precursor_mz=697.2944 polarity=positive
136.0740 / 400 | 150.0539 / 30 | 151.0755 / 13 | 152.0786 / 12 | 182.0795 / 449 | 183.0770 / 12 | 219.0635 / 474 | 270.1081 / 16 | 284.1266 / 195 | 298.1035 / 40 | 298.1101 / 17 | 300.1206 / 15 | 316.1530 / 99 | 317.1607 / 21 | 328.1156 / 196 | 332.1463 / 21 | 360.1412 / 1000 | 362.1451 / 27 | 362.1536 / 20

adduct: [2M+Na]+
formula: C17H23NO6
groups: carboxylic acid; amide; methoxy; benzene ring; pyrrolidine
smiles: COCC1(C(=O)O)CCCN1C(=O)Cc1c(OC)cccc1OC
instrument: Bruker timsTOF Pro 2
collision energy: 60 eV
ccs: 243.6
